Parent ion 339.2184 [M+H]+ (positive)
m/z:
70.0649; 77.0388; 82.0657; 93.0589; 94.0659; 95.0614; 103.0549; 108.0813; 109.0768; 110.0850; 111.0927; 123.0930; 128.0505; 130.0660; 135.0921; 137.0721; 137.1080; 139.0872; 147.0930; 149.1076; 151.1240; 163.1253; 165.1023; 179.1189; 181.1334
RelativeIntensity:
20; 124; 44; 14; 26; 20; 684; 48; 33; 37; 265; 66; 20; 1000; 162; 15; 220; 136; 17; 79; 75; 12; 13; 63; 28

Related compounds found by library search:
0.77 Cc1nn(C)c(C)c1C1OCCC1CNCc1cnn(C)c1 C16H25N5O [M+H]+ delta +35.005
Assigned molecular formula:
C20H26N4O
Ion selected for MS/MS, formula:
C20H27N4O+
Major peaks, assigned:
130.0660 C9H8N+; 111.0927 C6H11N2+; 103.0549 C8H7+
Connectivity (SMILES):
Cc1nn(C)c(C)c1C1OCCC1CNC(C)c1ccc(C#N)cc1
Which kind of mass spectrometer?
Bruker timsTOF Pro 2
Collision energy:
60 eV
Collision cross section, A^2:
174.4
